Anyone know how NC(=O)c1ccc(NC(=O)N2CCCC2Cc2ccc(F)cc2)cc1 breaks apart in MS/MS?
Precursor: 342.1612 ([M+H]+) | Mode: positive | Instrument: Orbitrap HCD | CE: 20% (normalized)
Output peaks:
faint, below 5%: 109.0448 [C7H6F+] / 163.0919 [C11H12F+] / 299.1562 [C18H20FN2O+]
moderate, 5-30%: 163.0503 [C8H7N2O2+]
intense, above 30% of base peak: 180.1182 [C11H15FN+] / 342.1609 [C19H21FN3O2+] / 206.0976 [C12H13FNO+]
